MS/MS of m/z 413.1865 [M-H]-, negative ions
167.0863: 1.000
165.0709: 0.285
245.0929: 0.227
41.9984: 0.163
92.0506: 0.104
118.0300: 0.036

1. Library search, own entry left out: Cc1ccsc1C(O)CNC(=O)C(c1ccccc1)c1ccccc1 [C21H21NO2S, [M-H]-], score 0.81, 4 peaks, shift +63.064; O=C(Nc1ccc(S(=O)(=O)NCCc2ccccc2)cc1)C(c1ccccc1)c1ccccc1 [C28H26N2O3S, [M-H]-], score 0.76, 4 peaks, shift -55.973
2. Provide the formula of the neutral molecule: C26H26N2O3
3. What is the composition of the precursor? C26H25N2O3-
4. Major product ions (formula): 245.0929 C13H13N2O3-; 167.0863 C13H11-; 165.0709 C13H9-; 92.0506 C6H6N-; 41.9984 CNO-
5. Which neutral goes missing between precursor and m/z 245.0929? C13H12
6. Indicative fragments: 41.9984 = cyanate
7. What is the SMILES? c1(C(C(=O)Nc2cccc(C(=O)NCC3CCCO3)c2)c2ccccc2)ccccc1
8. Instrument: Orbitrap ID-X, MSn scans merged into one pseudo-MS2
9. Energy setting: stepped or merged NCE 15/20/30/40/60
